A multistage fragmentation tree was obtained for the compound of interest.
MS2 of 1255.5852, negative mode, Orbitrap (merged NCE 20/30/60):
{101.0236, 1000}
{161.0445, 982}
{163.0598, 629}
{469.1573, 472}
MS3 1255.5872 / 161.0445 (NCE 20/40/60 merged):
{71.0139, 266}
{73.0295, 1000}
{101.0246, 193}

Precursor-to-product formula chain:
C59H96ClO26-, minus C53H87ClO21 gives C6H9O5-
ADDUCT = [M+Cl]-
FORMULA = C59H96O26
NP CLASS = Terpenoids; Triterpenoids
SMILES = CC1(C)CCC2(C(=O)OC3OC(COC4OC(CO)C(OC5OC(C)C(O)C(O)C5O)C(O)C4O)C(O)C(O)C3O)CCC3(C)C(=CCC4C5(C)CCC(OC6OCC(O)C(O)C6OC6OC(CO)C(O)C(O)C6O)C(C)(C)C5CCC43C)C2C1
NAME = Ciwujianoside A1
